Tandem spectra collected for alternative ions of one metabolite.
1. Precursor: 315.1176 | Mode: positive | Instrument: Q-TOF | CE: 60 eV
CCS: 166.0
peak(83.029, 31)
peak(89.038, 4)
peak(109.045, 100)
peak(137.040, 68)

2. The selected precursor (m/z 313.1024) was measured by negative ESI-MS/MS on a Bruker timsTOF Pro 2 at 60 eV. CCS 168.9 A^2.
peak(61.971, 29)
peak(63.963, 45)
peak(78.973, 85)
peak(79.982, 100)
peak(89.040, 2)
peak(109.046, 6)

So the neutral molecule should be 314.1103 from 315.1176 as [M+H]+, 314.1097 from 313.1024 as [M-H]-.
formula	C14H19FN2O3S
fragments	from the [M-H]- precursor, 109.046 C7H6F-; 79.982 H2NO2S-; 78.973 HNO2S-; 63.963 O2S-; 61.971 NOS-
smiles	C1CC(CS(N)(=O)=O)CN(C(=O)c2cc(C)ccc2F)C1
